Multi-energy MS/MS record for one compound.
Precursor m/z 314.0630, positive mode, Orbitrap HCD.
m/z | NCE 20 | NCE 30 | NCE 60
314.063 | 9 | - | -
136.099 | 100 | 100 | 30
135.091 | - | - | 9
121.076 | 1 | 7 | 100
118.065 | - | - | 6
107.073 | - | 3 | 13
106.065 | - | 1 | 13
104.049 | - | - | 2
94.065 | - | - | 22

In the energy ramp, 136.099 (C8H12N2+) starts as the base peak and 121.076 (C7H9N2+) ends as it.
{"adduct": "[M+H]+", "formula": "C12H15N3O3S2", "smiles": "COc1cc(S(=O)(=O)Nc2ccccc2N(C)C)sn1"}
